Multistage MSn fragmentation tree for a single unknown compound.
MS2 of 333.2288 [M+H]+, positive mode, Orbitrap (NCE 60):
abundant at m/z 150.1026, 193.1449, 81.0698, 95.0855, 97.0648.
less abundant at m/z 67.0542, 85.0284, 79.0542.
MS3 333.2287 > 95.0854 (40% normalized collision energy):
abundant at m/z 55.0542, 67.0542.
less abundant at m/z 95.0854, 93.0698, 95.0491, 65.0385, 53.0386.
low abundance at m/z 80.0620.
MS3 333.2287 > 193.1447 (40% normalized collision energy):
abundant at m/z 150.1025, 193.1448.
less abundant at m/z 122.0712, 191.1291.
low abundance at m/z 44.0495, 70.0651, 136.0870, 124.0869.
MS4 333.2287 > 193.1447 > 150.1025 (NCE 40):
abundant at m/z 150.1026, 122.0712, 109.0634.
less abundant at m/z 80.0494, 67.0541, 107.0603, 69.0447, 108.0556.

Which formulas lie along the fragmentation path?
C18H29N4O2+ -(C11H18N4O2)-> C7H11+
C18H29N4O2+ -(C8H12O2)-> C10H17N4+ -(C2H5N)-> C8H12N3+
Empirical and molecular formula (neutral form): C18H28N4O2. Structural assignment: C(CC(=O)N1CCN(c2cc(C3CC3)[nH]n2)CC1)C1CCCCO1.
